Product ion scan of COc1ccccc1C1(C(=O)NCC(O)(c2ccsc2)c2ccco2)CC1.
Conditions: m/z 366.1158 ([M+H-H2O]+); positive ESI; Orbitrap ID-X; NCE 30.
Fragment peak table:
[147.0802,100], [91.0539,26], [175.0754,10], [119.0852,8].
